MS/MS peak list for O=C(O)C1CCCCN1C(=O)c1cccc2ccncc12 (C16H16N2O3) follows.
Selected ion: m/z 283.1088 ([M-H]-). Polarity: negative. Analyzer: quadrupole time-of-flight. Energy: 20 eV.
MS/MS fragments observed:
above 30% of base peak: 128.051 [C9H6N-] 211.124 [C14H15N2-] 237.104 [C15H13N2O-] 239.119 [C15H15N2O-] 283.110 [C16H15N2O3-]
5-30%: 193.076 [C13H9N2-] 209.108 [C14H13N2-]
CCS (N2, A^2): 168.4
